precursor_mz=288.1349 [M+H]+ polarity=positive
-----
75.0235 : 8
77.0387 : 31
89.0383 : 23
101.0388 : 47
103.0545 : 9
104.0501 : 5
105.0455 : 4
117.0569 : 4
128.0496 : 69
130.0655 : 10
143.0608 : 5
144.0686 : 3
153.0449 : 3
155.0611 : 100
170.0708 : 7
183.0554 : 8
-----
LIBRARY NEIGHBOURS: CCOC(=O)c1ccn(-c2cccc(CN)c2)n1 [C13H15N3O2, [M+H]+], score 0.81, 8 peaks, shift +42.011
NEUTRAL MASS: 287.1270
FORMULA: C15H17N3O3
SMILES: CC(C)C(=O)NCc1cccc(-n2ccc(C(=O)O)n2)c1
INSTRUMENT: Bruker timsTOF Pro 2
COLLISION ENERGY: 60 eV
CCS: 165.2
